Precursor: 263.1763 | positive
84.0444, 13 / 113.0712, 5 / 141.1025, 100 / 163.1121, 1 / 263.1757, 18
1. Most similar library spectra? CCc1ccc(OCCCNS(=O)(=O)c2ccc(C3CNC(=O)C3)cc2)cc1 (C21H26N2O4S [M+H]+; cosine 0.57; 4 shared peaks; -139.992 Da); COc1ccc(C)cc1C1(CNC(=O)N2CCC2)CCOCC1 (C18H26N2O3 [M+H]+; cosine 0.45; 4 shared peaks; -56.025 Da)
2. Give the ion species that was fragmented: [M+H]+
3. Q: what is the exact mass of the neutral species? 262.1681
4. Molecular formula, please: C15H22N2O2
5. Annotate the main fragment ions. 141.1025 C7H13N2O+; 113.0712 C5H9N2O+; 84.0444 C4H6NO+
6. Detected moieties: urea, benzene ring
7. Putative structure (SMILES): N1(C(=O)NC(C)COc2c(C)cccc2C)CCC1
8. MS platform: Bruker timsTOF Pro 2
9. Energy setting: 20 eV
10. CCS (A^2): 164.0
